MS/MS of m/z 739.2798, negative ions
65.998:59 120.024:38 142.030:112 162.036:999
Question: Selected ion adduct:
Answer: [2M-H]-
Question: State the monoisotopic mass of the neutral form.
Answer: 370.1441
Question: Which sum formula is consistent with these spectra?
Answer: C19H19FN4O3
Question: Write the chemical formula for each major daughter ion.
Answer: 162.036 C9H5FNO-, 142.030 C9H4NO-, 65.998 C3NO-
Question: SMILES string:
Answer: o1nc(CNC(=O)c2n[nH]c3c2CC(C)OC3C)cc1-c1ccccc1F
Question: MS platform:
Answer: Bruker timsTOF Pro 2
Question: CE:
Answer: 60 eV
Question: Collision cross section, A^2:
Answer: 253.6
